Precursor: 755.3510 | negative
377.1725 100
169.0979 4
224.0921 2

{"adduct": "[2M-H]-", "formula": "C19H26N2O6", "fragments": "377.1725 C19H25N2O6-; 169.0979 C8H13N2O2-", "smiles": "COc1ccc(C(CC(=O)O)NC(=O)CN2CCCCCC2=O)cc1OC", "instrument": "Bruker timsTOF Pro 2", "collision_energy": "40 eV", "ccs": "264.2"}
